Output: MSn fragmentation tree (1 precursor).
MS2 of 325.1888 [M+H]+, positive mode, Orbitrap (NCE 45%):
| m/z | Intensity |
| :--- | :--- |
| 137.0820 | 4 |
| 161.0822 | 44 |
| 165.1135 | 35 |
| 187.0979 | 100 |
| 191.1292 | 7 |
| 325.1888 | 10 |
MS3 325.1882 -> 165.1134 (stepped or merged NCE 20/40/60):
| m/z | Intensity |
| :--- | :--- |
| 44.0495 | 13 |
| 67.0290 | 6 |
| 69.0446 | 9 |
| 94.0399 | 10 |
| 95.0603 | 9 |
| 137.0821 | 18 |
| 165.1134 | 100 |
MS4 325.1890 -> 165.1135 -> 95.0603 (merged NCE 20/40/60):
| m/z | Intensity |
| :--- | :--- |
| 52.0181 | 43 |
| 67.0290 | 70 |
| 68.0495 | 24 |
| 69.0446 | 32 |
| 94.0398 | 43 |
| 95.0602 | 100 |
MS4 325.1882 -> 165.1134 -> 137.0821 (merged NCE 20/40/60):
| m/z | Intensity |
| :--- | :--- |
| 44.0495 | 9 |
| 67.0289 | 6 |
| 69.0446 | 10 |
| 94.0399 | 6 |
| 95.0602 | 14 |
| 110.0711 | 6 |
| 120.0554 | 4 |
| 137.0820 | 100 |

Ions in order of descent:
C16H21N8+ -(C8H8N4)-> C8H13N4+ -(C2H4)-> C6H9N4+
{"formula": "C16H20N8", "smiles": "CCNc1nccc(N2CCN(c3nccn4nccc34)CC2)n1", "name": "N-ethyl-4-(4-{pyrazolo[1,5-a]pyrazin-4-yl}piperazin-1-yl)pyrimidin-2-amine"}
